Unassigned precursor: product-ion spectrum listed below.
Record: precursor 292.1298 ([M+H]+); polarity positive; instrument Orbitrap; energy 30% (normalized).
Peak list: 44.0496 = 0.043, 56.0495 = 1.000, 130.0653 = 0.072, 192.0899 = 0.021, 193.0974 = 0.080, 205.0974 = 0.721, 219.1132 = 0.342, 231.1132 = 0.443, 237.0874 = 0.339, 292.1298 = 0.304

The [M+H]+ assignment implies a neutral mass of 292.1298 - 1.0073 = 291.1225 Da.
13 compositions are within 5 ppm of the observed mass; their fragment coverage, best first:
C14H17N3O4 +2.1 ppm, 100%
C14H23ClFNS +0.5 ppm, 45%
C12H19F2N3OS +2.9 ppm, 45%
C15H13N7 -2.5 ppm, 36%
Annotation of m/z 205.0974 as C11H13N2O2+ requires C14H17N3O4; C14H23ClFNS cannot supply it.
The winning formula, C14H17N3O4, shows a +2.1 ppm deviation and RDBE 8.
MS2 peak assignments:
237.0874 C11H13N2O4+, loss of C3H5N
231.1132 C13H15N2O2+, loss of CH3NO2
219.1132 C12H15N2O2+, loss of C2H3NO2
205.0974 C11H13N2O2+, loss of C3H5NO2
193.0974 C10H13N2O2+, loss of C4H5NO2
130.0653 C9H8N+, loss of C5H10N2O4
56.0495 C3H6N+, loss of C11H12N2O4
44.0496 C2H6N+, loss of C12H12N2O4
Note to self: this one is NCC1CN(c2ccc(N3CCOCC3=O)cc2)C(=O)O1, C14H17N3O4.
